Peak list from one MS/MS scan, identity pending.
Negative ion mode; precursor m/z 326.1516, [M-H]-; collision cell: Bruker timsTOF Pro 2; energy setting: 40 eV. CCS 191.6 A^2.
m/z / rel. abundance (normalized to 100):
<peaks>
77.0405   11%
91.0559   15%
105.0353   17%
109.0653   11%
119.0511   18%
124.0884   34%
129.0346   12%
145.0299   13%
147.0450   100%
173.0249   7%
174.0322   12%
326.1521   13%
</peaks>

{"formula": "C18H21N3O3", "smiles": "Cc1nn(C)c(NC(=O)C2CC2c2ccc3c(c2)OCCO3)c1C"}
